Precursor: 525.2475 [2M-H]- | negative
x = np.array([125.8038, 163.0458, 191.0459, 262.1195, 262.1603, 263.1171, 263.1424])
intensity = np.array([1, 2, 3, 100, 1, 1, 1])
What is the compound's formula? C13H17N3O3. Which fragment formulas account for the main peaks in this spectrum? 262.1195 C13H16N3O3-, 191.0459 C9H7N2O3-. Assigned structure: CC(NC(=O)c1cncc(O)c1)C(=O)N1CCCC1. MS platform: Bruker timsTOF Pro 2. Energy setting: 40 eV. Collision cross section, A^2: 218.8.
